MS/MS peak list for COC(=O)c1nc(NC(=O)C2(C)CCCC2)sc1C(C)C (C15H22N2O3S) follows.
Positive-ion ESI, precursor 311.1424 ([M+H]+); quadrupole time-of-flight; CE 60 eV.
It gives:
82.0657|58 C5H8N+
83.0860|1000 C6H11+
99.0269|70
141.0488|344 C6H9N2S+
CCS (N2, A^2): 177.9
